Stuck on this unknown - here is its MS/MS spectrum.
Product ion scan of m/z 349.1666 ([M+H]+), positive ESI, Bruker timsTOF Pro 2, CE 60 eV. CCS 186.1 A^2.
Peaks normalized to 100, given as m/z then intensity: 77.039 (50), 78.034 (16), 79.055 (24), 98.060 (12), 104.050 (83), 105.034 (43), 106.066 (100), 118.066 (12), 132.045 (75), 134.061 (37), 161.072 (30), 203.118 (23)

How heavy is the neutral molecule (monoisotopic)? 348.1586. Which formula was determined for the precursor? C20H21N4O2+. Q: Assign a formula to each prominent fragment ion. 132.045 C8H6NO+, 106.066 C7H8N+, 105.034 C7H5O+, 104.050 C7H6N+, 77.039 C6H5+. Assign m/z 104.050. C7H6N+. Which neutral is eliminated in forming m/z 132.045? C12H15N3O. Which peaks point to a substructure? 105.034 = benzoyl; 77.039 = phenyl. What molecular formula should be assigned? C20H20N4O2. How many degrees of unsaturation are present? 13. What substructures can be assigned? amide; aniline nitrogen; benzene ring; pyrrolidine. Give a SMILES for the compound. O=C(c1cccc(NCc2noc(-c3ccccc3)n2)c1)N1CCCC1. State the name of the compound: N-[(5-phenyl-1,2,4-oxadiazol-3-yl)methyl]-3-(pyrrolidine-1-carbonyl)aniline.
